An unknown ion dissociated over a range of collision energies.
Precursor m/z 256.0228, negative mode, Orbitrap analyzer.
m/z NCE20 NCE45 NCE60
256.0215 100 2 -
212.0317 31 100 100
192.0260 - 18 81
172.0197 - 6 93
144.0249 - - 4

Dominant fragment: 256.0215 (C11H5F3NO3-) at low energy, 212.0317 (C10H5F3NO-) at high energy.
{"adduct": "[M-H]-", "fragments": "212.0317 C10H5F3NO-, 192.0260 C10H4F2NO-, 172.0197 C10H3FNO-", "formula": "C11H6F3NO3", "smiles": "O=C(O)c1c[nH]c2c(C(F)(F)F)cccc2c1=O"}
